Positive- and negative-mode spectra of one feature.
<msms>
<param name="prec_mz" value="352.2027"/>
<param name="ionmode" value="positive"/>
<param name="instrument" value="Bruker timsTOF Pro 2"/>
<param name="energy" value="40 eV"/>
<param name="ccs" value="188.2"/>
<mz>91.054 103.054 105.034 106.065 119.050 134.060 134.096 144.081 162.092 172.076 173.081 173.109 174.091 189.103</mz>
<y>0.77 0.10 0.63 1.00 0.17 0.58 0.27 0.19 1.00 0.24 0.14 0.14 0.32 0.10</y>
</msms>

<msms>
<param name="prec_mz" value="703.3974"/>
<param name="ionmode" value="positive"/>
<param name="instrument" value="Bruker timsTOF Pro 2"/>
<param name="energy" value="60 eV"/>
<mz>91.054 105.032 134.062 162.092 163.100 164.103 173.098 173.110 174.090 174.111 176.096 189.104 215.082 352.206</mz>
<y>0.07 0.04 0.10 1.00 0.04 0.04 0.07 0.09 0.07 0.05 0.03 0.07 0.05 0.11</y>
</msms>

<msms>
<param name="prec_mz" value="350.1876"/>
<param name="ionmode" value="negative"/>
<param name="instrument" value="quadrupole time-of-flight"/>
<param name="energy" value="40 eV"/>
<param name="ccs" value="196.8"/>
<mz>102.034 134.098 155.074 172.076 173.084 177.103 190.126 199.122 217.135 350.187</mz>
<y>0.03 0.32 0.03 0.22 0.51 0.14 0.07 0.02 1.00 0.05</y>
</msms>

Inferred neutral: 351.1954 from 352.2027 as [M+H]+, 351.1951 from 703.3974 as [2M+H]+, 351.1949 from 350.1876 as [M-H]-
1. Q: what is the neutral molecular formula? C21H25N3O2
2. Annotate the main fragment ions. from the [M+H]+ precursor, 162.092 C10H12NO+, 134.060 C8H8NO+, 106.065 C7H8N+, 105.034 C7H5O+, 91.054 C7H7+
3. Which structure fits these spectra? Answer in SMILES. CN(C)Cc1ccc(C(=O)NC2CCC(=O)NC2c2ccccc2)cc1
